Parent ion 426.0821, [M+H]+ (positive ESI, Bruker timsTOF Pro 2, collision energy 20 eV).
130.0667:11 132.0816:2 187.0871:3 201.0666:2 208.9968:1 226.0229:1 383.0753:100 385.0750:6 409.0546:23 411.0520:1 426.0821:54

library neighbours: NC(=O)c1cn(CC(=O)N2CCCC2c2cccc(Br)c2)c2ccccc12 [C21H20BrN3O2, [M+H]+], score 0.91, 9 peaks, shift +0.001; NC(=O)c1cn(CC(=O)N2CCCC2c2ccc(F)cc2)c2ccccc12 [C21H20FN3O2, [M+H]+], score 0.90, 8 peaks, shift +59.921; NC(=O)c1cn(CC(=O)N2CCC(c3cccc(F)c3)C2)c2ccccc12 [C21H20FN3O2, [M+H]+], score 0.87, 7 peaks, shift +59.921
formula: C21H20BrN3O2
precursor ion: C21H21BrN3O2+
neutral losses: H3N (ammonia) to 409.0546, CHNO (isocyanic acid) to 383.0753
smiles: NC(=O)c1cn(CC(=O)N2CCCC2c2ccccc2Br)c2ccccc12
